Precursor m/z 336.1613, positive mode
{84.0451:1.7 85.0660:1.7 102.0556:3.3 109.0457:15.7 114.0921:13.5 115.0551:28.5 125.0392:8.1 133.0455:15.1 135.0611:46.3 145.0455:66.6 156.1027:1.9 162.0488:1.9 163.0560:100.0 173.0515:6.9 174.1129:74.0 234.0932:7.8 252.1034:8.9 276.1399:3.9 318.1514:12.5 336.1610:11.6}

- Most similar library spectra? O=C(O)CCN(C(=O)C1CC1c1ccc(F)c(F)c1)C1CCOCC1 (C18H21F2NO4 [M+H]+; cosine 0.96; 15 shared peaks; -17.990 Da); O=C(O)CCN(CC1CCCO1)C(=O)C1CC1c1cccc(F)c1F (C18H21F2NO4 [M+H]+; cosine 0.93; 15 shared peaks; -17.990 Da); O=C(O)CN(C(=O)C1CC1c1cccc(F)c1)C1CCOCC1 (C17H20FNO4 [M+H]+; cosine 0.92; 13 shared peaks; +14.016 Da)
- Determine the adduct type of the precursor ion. [M+H]+
- Formula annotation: C18H22FNO4
- Elemental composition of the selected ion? C18H23FNO4+
- Annotate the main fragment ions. 174.1129 C8H16NO3+, 163.0560 C10H8FO+, 145.0455 C10H6F+, 135.0611 C9H8F+, 109.0457 C7H6F+
- Annotated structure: C(CC(=O)O)N(C(=O)C1CC1c1cccc(F)c1)C1CCOCC1
- MS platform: Bruker timsTOF Pro 2
- Energy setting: 20/40/60 eV combined
- CCS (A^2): 179.1
